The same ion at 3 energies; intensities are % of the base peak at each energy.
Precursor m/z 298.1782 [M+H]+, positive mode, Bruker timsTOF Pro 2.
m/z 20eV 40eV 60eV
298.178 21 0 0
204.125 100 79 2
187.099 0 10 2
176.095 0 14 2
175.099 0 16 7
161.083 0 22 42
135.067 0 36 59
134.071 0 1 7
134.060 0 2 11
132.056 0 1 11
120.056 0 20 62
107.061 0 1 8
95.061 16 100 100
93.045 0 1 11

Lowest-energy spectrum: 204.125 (C10H14N5+) on top. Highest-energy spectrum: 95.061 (C5H7N2+) on top.
- Composition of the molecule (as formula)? C15H19N7
- What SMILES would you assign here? C(c1c[nH]nc1C)N1CCC(Nc2ccc3nccn3n2)C1
